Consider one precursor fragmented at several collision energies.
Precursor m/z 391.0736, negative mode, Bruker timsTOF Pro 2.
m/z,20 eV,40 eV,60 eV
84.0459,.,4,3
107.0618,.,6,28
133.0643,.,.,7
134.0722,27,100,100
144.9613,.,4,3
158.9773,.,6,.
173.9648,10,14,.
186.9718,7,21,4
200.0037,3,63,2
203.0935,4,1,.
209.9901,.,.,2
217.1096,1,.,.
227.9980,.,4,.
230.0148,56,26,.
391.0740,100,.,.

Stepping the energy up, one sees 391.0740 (C18H17Cl2N4O2-) lose its lead to 134.0722 (C7H8N3-).
- By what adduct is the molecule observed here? [M-H]-
- What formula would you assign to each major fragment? 230.0148 C10H10Cl2NO-; 200.0037 C9H8Cl2N-; 186.9718 C8H5Cl2O-; 134.0722 C7H8N3-; 107.0618 C6H7N2-
- State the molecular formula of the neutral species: C18H18Cl2N4O2
- Give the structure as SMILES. O=C(Nc1cnc(C2CC2)nc1)N1CCOC(c2ccc(Cl)c(Cl)c2)C1
